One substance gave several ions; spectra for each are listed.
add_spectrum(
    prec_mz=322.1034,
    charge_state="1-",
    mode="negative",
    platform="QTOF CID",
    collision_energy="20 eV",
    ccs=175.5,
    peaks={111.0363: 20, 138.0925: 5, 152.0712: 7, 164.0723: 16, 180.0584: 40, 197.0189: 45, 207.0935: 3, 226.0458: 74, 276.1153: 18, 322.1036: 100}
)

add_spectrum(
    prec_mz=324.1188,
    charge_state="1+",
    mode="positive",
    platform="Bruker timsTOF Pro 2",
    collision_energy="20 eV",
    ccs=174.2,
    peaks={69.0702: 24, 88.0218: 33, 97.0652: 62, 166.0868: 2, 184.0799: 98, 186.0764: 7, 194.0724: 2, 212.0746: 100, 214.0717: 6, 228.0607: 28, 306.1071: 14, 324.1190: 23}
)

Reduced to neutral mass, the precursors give 323.1107 from 322.1034 as [M-H]-, 323.1115 from 324.1188 as [M+H]+.
Which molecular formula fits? C15H18FN3O2S. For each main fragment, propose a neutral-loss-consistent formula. from the [M+H]+ precursor, 228.0607 C9H11FN3OS+; 212.0746 C10H14NO2S+; 97.0652 C6H9O+; 88.0218 C3H6NS+; 69.0702 C5H9+. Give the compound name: 3-cyclopentanecarbonyl-N-(5-fluoropyridin-2-yl)-1,3-thiazolidine-4-carboxamide. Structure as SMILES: O=C(Nc1ccc(F)cn1)C1CSCN1C(=O)C1CCCC1.
